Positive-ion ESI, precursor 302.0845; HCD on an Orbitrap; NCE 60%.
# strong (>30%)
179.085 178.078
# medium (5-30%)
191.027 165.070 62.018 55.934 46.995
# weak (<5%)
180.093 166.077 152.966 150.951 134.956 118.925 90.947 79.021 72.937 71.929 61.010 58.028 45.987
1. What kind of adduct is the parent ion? [M+H]+
2. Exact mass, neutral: 301.0773
3. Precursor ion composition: C16H16NO3S+
4. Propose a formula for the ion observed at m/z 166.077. C13H10+
5. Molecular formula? C16H15NO3S
6. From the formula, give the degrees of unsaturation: 10
7. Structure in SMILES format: c12ccccc1-c1ccccc1C(C(=O)NC)S(=O)(=O)C2
